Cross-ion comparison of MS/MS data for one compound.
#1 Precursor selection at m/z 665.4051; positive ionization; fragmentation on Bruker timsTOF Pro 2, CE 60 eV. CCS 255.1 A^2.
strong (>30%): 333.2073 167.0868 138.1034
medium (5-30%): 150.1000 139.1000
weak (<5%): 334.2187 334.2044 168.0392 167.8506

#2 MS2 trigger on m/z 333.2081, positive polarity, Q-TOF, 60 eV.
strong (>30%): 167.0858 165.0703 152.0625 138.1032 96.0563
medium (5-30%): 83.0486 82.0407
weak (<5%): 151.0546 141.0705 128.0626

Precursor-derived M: 332.1989 from 665.4051 as [2M+H]+, 332.2008 from 333.2081 as [M+H]+.
1. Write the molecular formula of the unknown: C21H24N4
2. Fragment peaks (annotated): from the [M+H]+ precursor, 167.0858 C13H11+, 165.0703 C13H9+, 152.0625 C12H8+, 138.1032 C7H12N3+, 96.0563 C4H6N3+
3. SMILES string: c1ccc(-c2ccc(CNCc3nnc4n3CCCCC4)cc2)cc1
